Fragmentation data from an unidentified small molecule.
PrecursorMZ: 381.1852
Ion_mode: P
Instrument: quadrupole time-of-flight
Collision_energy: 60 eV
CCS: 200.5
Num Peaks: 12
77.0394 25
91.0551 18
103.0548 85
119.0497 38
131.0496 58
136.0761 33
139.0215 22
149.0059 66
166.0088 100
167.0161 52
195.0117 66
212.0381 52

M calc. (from [M+H]+): 381.1852 - 1.0073 = 380.1779 Da
Tolerance 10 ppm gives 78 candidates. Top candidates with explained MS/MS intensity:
C19H28N2O4S +2.5 ppm, 100%
C11H24N8O7 +3.0 ppm, 67%
C17H25FN6OS -4.0 ppm, 81%
C20H21FN6O +4.8 ppm, 69%
The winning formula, C19H28N2O4S, shows a +2.5 ppm deviation and RDBE 7.
Interpreting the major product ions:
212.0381 C9H10NO3S+, loss of C10H19NO
195.0117 C9H7O3S+, loss of C10H22N2O
167.0161 C8H7O2S+, loss of C11H22N2O2
166.0088 C8H6O2S+, loss of C11H23N2O2
149.0059 C8H5OS+, loss of C11H24N2O3
136.0761 C8H10NO+, loss of C11H19NO3S
131.0496 C9H7O+, loss of C10H22N2O3S
103.0548 C8H7+, loss of C11H22N2O4S
77.0394 C6H5+, loss of C13H24N2O4S; phenyl
Q: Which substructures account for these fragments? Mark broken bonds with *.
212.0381 *C(=O)c1cc(C)c(C)c(S(N)(=O)=O)c1
195.0117 *C(=O)c1cc(C)c(C)c(S(*)(=O)=O)c1
167.0161 *c1cc(C)c(C)c(S(*)(=O)=O)c1
166.0088 *c1cc(C)c(C)c(S(*)(=O)=O)c1
Compound: Cc1cc(C(=O)N2CCC(OC3CCCC3)CC2)cc(S(N)(=O)=O)c1C; Formula: C19H28N2O4S
